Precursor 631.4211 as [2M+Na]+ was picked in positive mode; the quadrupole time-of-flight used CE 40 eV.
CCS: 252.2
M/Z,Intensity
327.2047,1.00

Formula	C18H28N2O2
Precursor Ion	C36H56N4NaO4+
Fragments	327.2047 C18H28N2NaO2+
